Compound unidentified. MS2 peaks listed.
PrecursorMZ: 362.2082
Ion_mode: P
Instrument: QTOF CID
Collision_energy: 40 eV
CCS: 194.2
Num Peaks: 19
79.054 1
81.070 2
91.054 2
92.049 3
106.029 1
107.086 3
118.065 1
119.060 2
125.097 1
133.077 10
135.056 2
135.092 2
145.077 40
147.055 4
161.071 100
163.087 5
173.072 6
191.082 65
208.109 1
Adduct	[M+H]+
Formula	C19H27N3O4
Smiles	O=C(NC1CCOC2(CCOCC2)C1)c1cccnc1N1CCOCC1
